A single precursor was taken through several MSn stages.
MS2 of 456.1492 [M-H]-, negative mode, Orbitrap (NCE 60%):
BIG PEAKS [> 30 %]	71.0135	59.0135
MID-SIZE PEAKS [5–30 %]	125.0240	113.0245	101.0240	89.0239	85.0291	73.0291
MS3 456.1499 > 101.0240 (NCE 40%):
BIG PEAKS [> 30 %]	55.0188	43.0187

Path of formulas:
C20H26NO11- -(C16H21NO8)-> C4H5O3-
Q: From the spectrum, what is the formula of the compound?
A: C20H27NO11
Q: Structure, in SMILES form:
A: N#CC(OC1OC(COC2OC(CO)C(O)C(O)C2O)C(O)C(O)C1O)c1ccccc1
Q: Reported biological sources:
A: Prunus armeniaca, Prunus persica, Prunus domestica, among others
